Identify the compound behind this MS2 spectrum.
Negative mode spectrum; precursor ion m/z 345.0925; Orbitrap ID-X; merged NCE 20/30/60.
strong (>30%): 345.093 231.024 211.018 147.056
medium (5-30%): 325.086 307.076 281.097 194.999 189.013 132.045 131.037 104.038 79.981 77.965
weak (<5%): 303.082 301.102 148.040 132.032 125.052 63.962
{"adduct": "[M-H]-", "neutral_mass": "346.0999", "precursor_ion": "C14H18FN2O5S-", "fragments": "231.024 C8H8FN2O3S-; 211.018 C8H7N2O3S-; 189.013 C6H6FN2O2S-", "formula": "C14H19FN2O5S", "rdbe": "6", "groups": "carboxylic acid; amide; sulfonamide; benzene ring; aryl fluoride", "smiles": "CC(C)(CCC(=O)O)NS(=O)(=O)c1ccc(F)c(NC(C)=O)c1"}
